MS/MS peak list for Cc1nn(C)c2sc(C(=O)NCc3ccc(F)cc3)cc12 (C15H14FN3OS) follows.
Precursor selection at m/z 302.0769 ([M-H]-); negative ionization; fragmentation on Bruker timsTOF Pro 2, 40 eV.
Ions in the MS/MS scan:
big peaks: m/z 94.9839	136.0102	151.0334
small peaks: m/z 119.0608
CCS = 175.7
